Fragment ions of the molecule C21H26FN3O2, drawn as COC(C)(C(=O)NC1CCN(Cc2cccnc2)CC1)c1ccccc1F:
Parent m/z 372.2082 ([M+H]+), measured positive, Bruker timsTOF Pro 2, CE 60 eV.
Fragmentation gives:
|Peak m/z|RA|assignment|
|-----|-----|-----|
|65.040|3.2||
|80.050|2.9||
|82.066|20.9|C5H8N+|
|92.050|100.0|C6H6N+|
|94.066|30.8|C6H8N+|
|101.039|5.4||
|106.066|2.9||
|121.045|13.6|C8H6F+|
|138.072|3.9|C8H9FN+|
|153.072|4.9|C9H10FO+|
|173.108|2.8||
|175.123|6.0|C11H15N2+|
Collision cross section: 183.2
